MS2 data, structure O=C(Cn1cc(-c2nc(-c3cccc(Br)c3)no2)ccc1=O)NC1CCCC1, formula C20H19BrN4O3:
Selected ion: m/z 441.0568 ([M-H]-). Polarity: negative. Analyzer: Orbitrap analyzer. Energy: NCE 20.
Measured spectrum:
Abundant (30-100%): [301.9680	329.9868 [C14H9BrN3O2-]]
Less abundant (5-30%): [41.9979 [CNO-]	78.9180 [Br-]	105.0451 [C6H5N2-]	106.0289 [C6H4NO-]	286.9809	302.9757	441.0573]
